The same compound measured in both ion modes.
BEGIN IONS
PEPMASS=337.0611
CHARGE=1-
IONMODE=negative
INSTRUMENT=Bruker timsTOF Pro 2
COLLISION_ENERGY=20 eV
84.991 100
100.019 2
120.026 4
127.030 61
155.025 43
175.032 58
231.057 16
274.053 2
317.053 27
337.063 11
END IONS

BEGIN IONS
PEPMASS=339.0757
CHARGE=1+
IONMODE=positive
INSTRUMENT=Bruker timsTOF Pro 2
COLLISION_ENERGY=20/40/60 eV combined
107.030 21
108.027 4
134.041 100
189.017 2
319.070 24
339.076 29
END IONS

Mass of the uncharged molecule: 338.0684 from 337.0611 as [M-H]-, 338.0684 from 339.0757 as [M+H]+.
FORMULA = C16H10F4N2O2
FRAGMENTS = from the [M-H]- precursor, 317.053 C16H8F3N2O2-, 175.032 C9H4FN2O-, 155.025 C9H3N2O-, 127.030 C8H3N2-, 84.991 CF3O-
NAME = N-[(4-cyano-2-fluorophenyl)methyl]-2-(trifluoromethoxy)benzamide
SMILES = N#Cc1ccc(CNC(=O)c2ccccc2OC(F)(F)F)c(F)c1
